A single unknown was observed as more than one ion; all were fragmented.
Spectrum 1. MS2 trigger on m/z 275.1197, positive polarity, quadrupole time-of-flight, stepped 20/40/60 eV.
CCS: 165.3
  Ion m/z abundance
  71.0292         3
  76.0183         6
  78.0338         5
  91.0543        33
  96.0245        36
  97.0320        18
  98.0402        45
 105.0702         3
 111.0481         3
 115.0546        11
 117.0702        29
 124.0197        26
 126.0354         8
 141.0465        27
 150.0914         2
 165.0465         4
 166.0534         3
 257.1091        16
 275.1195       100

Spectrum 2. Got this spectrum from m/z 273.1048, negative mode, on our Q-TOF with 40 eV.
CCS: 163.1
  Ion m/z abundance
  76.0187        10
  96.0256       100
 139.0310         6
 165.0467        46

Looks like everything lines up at 274.1124 from 275.1197 as [M+H]+; 274.1121 from 273.1048 as [M-H]- neutral.
{"formula": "C15H15FN2O2", "fragments": "from the [M-H]- precursor, 165.0467 C8H6FN2O-; 139.0310 C6H4FN2O-; 96.0256 C5H3FN-; 76.0187 C5H2N-", "name": "5-fluoro-N-(1-hydroxy-3-phenylpropan-2-yl)pyridine-3-carboxamide", "smiles": "O=C(NC(CO)Cc1ccccc1)c1cncc(F)c1"}
